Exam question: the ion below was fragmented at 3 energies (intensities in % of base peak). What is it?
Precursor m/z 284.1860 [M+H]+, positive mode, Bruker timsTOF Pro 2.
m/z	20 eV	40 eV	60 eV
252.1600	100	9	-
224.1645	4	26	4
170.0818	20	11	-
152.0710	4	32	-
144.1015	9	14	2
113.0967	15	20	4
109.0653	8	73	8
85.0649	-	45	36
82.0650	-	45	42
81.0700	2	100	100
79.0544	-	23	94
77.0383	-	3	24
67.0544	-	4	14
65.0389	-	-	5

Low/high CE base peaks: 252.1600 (C14H22NO3+) / 81.0700 (C6H9+).
1. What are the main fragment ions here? 252.1600 C14H22NO3+, 224.1645 C13H22NO2+, 170.0818 C8H12NO3+, 152.0710 C8H10NO2+, 144.1015 C7H14NO2+, 113.0967 C7H13O+, 109.0653 C7H9O+, 85.0649 C5H9O+
2. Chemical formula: C15H25NO4
3. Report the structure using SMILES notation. COC1(C(=O)N2CCC(CC(=O)O)CC2)CCCCC1
